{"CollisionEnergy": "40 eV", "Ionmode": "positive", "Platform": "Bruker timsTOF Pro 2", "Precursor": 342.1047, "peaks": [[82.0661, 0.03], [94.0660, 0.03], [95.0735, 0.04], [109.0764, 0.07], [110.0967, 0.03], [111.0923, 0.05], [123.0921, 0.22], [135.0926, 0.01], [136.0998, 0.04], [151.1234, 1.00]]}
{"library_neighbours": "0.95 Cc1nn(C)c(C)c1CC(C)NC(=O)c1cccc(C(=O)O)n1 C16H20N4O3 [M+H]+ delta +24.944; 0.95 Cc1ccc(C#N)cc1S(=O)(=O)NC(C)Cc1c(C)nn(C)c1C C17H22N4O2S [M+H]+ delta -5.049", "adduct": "[M+H]+", "formula": "C15H20ClN3O2S", "fragments": "151.1234 C9H15N2+; 136.0998 C8H12N2+; 123.0921 C7H11N2+; 111.0923 C6H11N2+; 109.0764 C6H9N2+", "smiles": "Cc1nn(C)c(C)c1CC(C)NS(=O)(=O)c1ccc(Cl)cc1"}
